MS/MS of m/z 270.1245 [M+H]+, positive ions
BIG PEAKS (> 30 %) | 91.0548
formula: C15H15N3O2
diagnostic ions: 91.0548 = benzyl/tropylium
smiles: CCC(Cc1ccccc1)c1nc(-c2cocn2)no1
instrument: Bruker timsTOF Pro 2
collision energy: 40 eV
